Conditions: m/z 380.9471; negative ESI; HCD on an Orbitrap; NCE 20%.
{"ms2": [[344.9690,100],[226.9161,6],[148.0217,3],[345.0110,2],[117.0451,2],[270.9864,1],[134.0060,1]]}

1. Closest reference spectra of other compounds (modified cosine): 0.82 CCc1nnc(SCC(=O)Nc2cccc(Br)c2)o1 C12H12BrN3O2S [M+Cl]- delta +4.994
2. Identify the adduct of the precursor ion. [M+Cl]-
3. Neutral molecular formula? C15H11BrN2OS
4. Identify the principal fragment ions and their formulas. 344.9690 C15H10BrN2OS-, 226.9161 C8H4BrOS-
5. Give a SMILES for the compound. c1(SCC(=O)Nc2ccc(C#N)cc2)ccc(Br)cc1
